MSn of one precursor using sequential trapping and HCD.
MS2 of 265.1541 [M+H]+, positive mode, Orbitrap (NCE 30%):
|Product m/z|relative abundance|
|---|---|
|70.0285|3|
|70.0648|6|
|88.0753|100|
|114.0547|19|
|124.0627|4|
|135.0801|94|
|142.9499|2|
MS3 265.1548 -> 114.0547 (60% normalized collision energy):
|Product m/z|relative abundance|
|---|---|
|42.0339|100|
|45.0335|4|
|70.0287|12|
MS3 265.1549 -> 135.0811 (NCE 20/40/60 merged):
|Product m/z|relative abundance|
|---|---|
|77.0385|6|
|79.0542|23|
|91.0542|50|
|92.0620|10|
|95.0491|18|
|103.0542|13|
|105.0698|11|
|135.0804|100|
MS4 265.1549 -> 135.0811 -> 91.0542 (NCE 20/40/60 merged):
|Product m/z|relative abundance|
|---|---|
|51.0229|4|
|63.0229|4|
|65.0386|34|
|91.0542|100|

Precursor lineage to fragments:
C14H21N2O3+ -(C9H13NO)-> C5H8NO2+
C14H21N2O3+ -(C5H10N2O2)-> C9H11O+ -(C2H4O)-> C7H7+
Deduce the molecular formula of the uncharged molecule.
C14H20N2O3
Top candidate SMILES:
COc1cc(C)cc(CNC(=O)N2CCOCC2)c1
What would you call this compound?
N-[(3-methoxy-5-methylphenyl)methyl]morpholine-4-carboxamide
